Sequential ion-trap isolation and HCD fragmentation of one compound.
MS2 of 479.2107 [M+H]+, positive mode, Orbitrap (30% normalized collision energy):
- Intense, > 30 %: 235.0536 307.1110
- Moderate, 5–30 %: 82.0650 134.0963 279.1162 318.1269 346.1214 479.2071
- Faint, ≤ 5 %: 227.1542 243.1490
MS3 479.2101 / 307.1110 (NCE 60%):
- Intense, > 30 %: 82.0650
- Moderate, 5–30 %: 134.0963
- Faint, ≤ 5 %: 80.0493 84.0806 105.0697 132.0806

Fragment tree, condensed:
C26H31N4O3S+, minus C11H12N2 gives C15H19N2O3S+
Formula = C26H30N4O3S
Name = 2-{1-[(3,5-DIMETHYL-1-PHENYL-1H-PYRAZOL-4-YL)SULFONYL]PIPERIDINE-4-CARBONYL}-1,2,3,4-TETRAHYDROISOQUINOLINE
Smiles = Cc1nn(-c2ccccc2)c(C)c1S(=O)(=O)N1CCC(C(=O)N2CCc3ccccc3C2)CC1
